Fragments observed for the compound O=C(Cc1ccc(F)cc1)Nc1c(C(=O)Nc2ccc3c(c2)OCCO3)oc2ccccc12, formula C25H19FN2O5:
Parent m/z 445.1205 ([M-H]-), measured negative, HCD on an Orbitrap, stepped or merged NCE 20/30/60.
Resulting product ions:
# S (> 30 %)
309.0878 132.0447
# M (5–30 %)
445.1206 281.0558 238.0496 135.0245
# W (≤ 5 %)
239.0450 210.0550 176.0342 122.0241
